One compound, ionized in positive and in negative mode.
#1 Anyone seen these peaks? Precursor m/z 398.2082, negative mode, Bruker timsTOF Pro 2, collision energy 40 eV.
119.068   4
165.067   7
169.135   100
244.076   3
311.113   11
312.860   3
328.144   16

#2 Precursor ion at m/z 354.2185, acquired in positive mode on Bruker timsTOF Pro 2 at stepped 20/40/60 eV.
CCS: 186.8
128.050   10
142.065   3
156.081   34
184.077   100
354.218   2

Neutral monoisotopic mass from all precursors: 353.2100 from 398.2082 as [M+HCOO]-; 353.2112 from 354.2185 as [M+H]+.
Question: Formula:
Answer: C21H27N3O2
Question: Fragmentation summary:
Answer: from the [M+HCOO]- precursor, 169.135 C9H17N2O-; 165.067 C8H9N2O2-
Question: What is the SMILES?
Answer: CC(C)NC(=O)C1CCCN(C(=O)CCc2ccc3ccccc3n2)C1
